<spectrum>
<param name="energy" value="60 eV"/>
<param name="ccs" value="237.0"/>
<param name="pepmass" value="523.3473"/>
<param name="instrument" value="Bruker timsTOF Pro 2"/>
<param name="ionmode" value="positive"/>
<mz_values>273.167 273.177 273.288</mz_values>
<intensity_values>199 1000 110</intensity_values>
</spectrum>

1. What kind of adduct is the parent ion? [2M+Na]+
2. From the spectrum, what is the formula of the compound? C13H22N4O
3. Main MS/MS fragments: 273.167 C13H22N4NaO+
